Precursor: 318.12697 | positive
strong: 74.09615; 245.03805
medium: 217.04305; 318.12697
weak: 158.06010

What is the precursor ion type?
[M+H]+
Candidate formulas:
C16H19N3O2S (-0.3 ppm), C24H15N (-2.4 ppm), C13H20FN3O3S (-3.9 ppm); 24 CHNOPSFCl formulas within 5 ppm
Give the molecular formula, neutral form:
C16H19N3O2S
Ion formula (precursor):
C16H20N3O2S+
Functional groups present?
amide; thioether; benzene ring; pyrimidine
Which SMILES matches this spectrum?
CCN(CC)C(=O)CSc1nc(=O)cc(-c2ccccc2)[nH]1
Instrument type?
Orbitrap ID-X
CE:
20% (normalized)
